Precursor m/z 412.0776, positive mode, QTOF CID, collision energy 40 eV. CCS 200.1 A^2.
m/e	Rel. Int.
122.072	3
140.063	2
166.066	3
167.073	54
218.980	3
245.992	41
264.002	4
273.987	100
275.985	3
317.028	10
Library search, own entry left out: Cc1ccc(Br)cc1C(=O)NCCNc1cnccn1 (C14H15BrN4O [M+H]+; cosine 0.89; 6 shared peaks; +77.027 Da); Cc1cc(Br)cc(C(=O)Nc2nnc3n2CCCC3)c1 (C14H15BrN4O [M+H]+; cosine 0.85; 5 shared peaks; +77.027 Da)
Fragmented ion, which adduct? [M+H]+
Neutral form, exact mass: 411.0695
Anyone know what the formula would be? C19H18BrN5O
Major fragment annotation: 317.028 C15H14BrN2O+, 273.987 C13H9BrNO+, 245.992 C12H9BrN+, 167.073 C12H9N+, 166.066 C12H8N+
Structure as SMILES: Cc1nc(-c2cccc(Br)c2)ccc1C(=O)NCCNc1ncccn1
